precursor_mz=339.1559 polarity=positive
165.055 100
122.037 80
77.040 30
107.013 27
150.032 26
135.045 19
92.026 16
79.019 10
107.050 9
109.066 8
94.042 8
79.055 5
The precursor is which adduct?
[M+H]+
MolecularFormula:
C16H22N2O6
Annotated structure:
COc1ccc(C(=O)N2CC(O)C(N(C)CC(=O)O)C2)c(OC)c1
Instrument:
Bruker timsTOF Pro 2
Which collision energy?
60 eV
CCS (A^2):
177.4
